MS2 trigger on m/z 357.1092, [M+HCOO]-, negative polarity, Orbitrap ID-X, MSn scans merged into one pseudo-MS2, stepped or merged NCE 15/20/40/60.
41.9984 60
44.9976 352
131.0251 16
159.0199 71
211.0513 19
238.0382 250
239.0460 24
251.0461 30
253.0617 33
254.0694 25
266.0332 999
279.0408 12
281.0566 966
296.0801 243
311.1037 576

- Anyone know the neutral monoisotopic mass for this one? 312.1110
- Candidate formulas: C17H16N2O4 (0.0 ppm), C9H17F5N2O4 (+0.5 ppm), C9H18ClFN6O3 (-1.0 ppm), C12H17ClN6O2 (+2.7 ppm), C13H23F2O2PS (-4.6 ppm); 25 CHNOPSFCl formulas within 5 ppm
- Molecular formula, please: C17H16N2O4
- Unsaturation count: 11
- functional_groups: amide; methoxy; benzene ring
- What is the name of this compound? N-[2-(3,4-dimethoxyphenyl)-1,3-benzoxazol-6-yl]acetamide
- Report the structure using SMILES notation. COc1ccc(-c2nc3ccc(NC(C)=O)cc3o2)cc1OC
